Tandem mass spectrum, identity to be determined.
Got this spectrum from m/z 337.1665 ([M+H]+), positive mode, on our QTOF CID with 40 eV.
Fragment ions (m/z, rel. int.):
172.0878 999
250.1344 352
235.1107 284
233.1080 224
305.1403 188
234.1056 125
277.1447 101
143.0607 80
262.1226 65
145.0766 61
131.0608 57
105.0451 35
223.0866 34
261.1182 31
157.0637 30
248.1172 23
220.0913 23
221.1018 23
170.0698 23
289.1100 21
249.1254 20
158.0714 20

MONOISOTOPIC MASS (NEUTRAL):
336.1586
Top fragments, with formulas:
305.1403 C18H17N4O+, 277.1447 C17H17N4+, 172.0878 C10H10N3+, 143.0607 C9H7N2+
Losses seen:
CH4O (methanol) to 305.1403
Deduce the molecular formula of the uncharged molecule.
C19H20N4O2
Deduced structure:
COC(=O)c1cc(NCc2cn(C)nc2-c2cccnc2)ccc1C
